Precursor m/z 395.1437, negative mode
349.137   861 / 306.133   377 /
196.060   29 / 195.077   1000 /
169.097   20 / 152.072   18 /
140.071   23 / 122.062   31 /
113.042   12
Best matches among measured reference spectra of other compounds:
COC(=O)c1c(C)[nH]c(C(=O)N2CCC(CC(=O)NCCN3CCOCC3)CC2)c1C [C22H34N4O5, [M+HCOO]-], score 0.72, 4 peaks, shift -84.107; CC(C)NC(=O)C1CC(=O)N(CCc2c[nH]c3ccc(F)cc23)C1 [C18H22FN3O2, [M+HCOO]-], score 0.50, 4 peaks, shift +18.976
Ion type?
[M+HCOO]-
What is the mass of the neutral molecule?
350.1453
Molecular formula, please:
C15H21F3N2O4
Give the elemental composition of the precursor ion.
C16H22F3N2O6-
Assign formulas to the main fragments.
349.137 C15H20F3N2O4-; 306.133 C14H19F3NO3-; 195.077 C9H11N2O3-
Neutral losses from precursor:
CH2O2 (formic acid from the adduct) to 349.137
Annotation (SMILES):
NC(=O)C12CCOCC1CN(C(=O)C1(C(F)(F)F)CCOCC1)C2
MS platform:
Bruker timsTOF Pro 2
CE:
40 eV
Collision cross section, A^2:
179.5
